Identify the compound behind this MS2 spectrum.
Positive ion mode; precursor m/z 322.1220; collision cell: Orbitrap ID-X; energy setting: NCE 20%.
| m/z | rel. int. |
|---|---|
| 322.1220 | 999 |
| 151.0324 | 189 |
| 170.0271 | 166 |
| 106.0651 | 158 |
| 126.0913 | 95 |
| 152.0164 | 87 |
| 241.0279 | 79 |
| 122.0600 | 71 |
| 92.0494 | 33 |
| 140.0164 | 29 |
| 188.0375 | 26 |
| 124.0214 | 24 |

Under [M+H]+, neutral M equals 322.1220 - 1.0073 = 321.1147 Da.
5 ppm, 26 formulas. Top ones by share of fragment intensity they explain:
C15H19N3O3S 0.0 ppm, 92%
C10H20ClN7OS +2.7 ppm, 89%
C12H20FN3O4S -3.5 ppm, 92%
Parsimony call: C15H19N3O3S (0.0 ppm, RDBE 8) beats C12H20FN3O4S, which covers the fragments equally but needs more heteroatom kinds.
The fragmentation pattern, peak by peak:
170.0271 C7H8NO2S+, loss of C8H12N2O
152.0164 C7H6NOS+, loss of C8H14N2O2
151.0324 C7H7N2S+, loss of C8H13NO3
126.0913 C7H12NO+, loss of C8H8N2O2S
106.0651 C7H8N+, loss of C8H12N2O3S
Observed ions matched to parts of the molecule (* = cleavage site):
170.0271 *N(C)c1ccccc1S(*)(=O)=O
126.0913 *C(=O)N1CCC(C)CC1
106.0651 *c1ccccc1N(*)C
ID: CC1CCN(C(=O)C2=NN(C)c3ccccc3S2(=O)=O)CC1  FORMULA: C15H19N3O3S
